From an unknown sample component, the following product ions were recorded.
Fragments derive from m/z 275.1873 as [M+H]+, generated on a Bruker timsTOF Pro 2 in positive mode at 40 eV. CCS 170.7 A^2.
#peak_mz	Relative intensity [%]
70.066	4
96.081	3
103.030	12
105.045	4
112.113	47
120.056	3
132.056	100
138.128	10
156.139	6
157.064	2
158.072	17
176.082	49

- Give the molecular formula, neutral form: C15H22N4O
- Resolved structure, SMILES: CC1CCN(CC(O)CNc2cc(C#N)ccn2)CC1
